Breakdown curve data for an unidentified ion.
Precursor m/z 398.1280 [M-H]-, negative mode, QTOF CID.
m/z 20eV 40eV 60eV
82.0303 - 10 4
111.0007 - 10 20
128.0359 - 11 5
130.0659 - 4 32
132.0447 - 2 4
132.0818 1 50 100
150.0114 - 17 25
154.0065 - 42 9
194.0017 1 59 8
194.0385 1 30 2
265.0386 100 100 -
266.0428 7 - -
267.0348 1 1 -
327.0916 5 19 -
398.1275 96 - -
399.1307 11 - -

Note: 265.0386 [C12H10ClN2O3-] is the top peak at low CE, replaced by 132.0818 [C9H10N-] once the energy is high.
fragments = 327.0916 C18H16ClN2O2-; 265.0386 C12H10ClN2O3-; 194.0385 C10H9ClNO-; 194.0017 C9H5ClNO2-; 154.0065 C7H5ClNO-; 150.0114 C8H5ClN-; 132.0818 C9H10N-; 130.0659 C9H8N-
formula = C21H22ClN3O3
smiles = c1(Cl)ccc(C(=O)NC(CCC(N)=O)C(=O)Nc2ccc3c(c2)CCC3)cc1
